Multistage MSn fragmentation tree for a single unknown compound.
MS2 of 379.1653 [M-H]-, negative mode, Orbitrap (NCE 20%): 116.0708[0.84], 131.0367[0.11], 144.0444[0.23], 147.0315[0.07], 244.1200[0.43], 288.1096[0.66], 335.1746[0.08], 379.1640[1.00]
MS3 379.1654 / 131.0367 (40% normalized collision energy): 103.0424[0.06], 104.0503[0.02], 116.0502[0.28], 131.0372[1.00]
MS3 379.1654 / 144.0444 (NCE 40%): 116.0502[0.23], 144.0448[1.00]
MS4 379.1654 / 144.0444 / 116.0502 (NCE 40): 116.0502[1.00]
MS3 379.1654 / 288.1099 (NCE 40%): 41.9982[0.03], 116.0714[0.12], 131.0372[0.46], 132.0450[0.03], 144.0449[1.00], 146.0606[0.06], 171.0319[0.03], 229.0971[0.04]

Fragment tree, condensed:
C22H23N2O4-, minus C14H18NO3 gives C8H5NO-
C22H23N2O4-, minus C13H17NO3 gives C9H6NO-, minus CO gives C8H6N-
C22H23N2O4-, minus C7H7 gives C15H16N2O4-
FORMULA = C22H24N2O4
SMILES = CC(C)C(NC(=O)Cn1ccc2cc(OCc3ccccc3)ccc21)C(=O)O
